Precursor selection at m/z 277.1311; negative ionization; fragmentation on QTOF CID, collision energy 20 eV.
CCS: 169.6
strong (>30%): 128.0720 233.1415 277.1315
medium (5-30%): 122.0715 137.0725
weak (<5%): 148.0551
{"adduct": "[M-H]-", "formula": "C13H18N4O3", "smiles": "O=C(O)C1CCCN(C(=O)Cn2cc(C3CC3)nn2)C1"}
